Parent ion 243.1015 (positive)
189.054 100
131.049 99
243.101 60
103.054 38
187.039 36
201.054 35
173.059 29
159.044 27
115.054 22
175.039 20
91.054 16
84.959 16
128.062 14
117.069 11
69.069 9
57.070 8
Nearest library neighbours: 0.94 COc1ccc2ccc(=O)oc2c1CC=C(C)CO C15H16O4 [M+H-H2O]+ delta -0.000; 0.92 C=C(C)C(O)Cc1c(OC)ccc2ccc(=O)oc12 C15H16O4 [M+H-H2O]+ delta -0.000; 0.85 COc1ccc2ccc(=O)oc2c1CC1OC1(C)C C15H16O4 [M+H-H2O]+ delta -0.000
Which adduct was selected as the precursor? [M+H-2H2O]+
Formula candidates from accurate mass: C15H18O5 (-0.3 ppm), C11H14F4N4 (-0.4 ppm), C16H22S2 (-3.4 ppm); 12 CHNOPSFCl formulas within 5 ppm
Provide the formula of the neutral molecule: C15H18O5
How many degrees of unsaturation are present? 7
Compound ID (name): Meranzin
SMILES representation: COc1ccc2ccc(=O)oc2c1CC(O)C(C)(C)O
Family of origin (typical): Rutaceae
MS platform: Orbitrap ID-X
Collision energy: stepped or merged NCE 20/30/60
